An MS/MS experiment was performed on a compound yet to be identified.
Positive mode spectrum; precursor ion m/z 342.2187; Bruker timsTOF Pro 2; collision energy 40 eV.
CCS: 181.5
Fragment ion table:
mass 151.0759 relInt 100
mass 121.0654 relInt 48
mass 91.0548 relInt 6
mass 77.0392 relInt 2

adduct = [M+H]+
formula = C20H27N3O2
smiles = c1cc(CNC2CCN(Cc3ccncc3)CC2)c(OC)cc1OC
